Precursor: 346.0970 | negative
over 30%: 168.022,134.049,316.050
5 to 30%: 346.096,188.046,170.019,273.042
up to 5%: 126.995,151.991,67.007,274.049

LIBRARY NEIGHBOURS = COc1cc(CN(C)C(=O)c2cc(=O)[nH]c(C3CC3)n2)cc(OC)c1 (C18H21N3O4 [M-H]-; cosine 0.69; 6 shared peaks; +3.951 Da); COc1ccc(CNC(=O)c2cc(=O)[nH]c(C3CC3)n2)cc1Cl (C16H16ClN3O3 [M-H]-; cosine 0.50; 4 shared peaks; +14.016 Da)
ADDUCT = [M-H]-
CANDIDATE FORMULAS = C17H18ClN3O3 (+1.7 ppm), C15H14FN5O4 (+3.7 ppm), C17H18ClF4N (-6.1 ppm); 84 CHNOPSFCl formulas within 10 ppm
FORMULA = C17H18ClN3O3
PRECURSOR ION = C17H17ClN3O3-
FRAGMENTS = 316.050 C15H11ClN3O3-, 273.042 C14H10ClN2O2-, 188.046 C9H6N3O2-, 168.022 C8H7ClNO-, 126.995 C6H4ClO-
RDBE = 10
SMILES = COc1ccc(CN(C)C(=O)c2cc(=O)[nH]c(C3CC3)n2)cc1Cl
INSTRUMENT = Bruker timsTOF Pro 2
COLLISION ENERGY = 40 eV
CCS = 189.3
